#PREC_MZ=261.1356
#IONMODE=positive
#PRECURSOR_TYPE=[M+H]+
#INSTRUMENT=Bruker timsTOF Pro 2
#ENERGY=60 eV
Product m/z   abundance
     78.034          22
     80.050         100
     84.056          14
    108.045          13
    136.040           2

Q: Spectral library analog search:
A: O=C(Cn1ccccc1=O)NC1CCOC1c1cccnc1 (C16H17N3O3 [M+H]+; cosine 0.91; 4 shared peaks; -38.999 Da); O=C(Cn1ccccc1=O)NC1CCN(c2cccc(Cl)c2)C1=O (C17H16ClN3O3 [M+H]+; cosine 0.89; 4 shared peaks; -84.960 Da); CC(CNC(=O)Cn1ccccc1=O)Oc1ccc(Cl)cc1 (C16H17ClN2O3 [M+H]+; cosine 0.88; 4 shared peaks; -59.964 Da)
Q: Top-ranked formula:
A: C13H16N4O2
Q: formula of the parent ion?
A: C13H17N4O2+
Q: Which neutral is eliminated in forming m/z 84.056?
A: C10H11NO2
Q: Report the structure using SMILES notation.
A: CC(C)n1nccc1NC(=O)Cn1ccccc1=O
